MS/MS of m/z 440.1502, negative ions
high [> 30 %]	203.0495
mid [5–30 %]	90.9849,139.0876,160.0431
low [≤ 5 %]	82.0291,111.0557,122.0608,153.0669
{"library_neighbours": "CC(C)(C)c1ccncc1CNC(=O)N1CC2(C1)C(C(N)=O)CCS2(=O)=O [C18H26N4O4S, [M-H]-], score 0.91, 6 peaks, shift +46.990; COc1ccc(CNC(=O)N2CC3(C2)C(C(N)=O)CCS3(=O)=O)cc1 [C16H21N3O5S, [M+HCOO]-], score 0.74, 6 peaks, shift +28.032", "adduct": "[M+HCOO]-", "candidate_formulas": "C13H28F3N3O3S2 (-1.1 ppm), C18H25N3O5S (+1.3 ppm), C12H27F2N3O7S (-4.5 ppm), C24H20F3NO (+5.8 ppm), C14H26F5N3S2 (+8.0 ppm); 117 CHNOPSFCl formulas within 10 ppm", "formula": "C18H25N3O5S", "precursor_ion": "C19H26N3O7S-", "fragments": "203.0495 C7H11N2O3S-, 160.0431 C6H10NO2S-, 139.0876 C7H11N2O-, 122.0608 C7H8NO-, 90.9849 C2H3O2S-", "groups": "amide; sulfone; urea; benzene ring", "smiles": "CC(C)Oc1ccc(CNC(=O)N2CC3(C2)C(C(N)=O)CCS3(=O)=O)cc1", "instrument": "Bruker timsTOF Pro 2", "collision_energy": "40 eV", "ccs": "214.7"}
